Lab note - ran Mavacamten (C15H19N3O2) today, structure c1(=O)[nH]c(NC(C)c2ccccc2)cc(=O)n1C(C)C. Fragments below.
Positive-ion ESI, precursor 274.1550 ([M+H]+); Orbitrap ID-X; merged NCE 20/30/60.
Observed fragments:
```text
- (68.0127,0.13)
- (77.0383,0.02)
- (79.0539,0.12)
- (85.0393,0.35)
- (95.0488,0.03)
- (103.0539,0.08)
- (105.0695,0.99)
- (128.0450,1.00)
- (170.0921,0.10)
- (232.1077,0.76)
- (274.1548,0.32)
```
